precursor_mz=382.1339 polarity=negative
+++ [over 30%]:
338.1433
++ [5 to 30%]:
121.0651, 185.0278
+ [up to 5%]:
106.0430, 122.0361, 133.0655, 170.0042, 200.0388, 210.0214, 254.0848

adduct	[M-H]-
neutral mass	383.1403
candidate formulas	C18H25NO6S (+2.4 ppm), C13H26ClF4N3OS (-2.5 ppm), C13H26ClN5O4S (+4.6 ppm), C17H18ClN9 (+9.9 ppm); 98 CHNOPSFCl formulas within 10 ppm
formula	C18H25NO6S
fragments	338.1433 C17H24NO4S-, 254.0848 C12H16NO3S-, 185.0278 C8H9O3S-, 122.0361 C7H6O2-, 121.0651 C8H9O-
smiles	COc1ccc(S(=O)(=O)NC2C3CCCOC3C2(C)C)c(CC(=O)O)c1
instrument	Bruker timsTOF Pro 2
collision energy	stepped 20/40/60 eV
ccs	186.5
